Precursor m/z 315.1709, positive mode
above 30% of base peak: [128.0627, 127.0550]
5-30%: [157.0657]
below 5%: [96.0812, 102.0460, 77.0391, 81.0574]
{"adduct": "[M+H]+", "formula": "C18H22N2O3", "fragments": "157.0657 C11H9O+; 128.0627 C10H8+; 127.0550 C10H7+; 96.0812 C6H10N+", "smiles": "NC(=O)CC1(O)CCCN(C(=O)c2ccc3c(c2)CCC=C3)C1", "instrument": "Bruker timsTOF Pro 2", "collision_energy": "60 eV", "ccs": "175.3"}
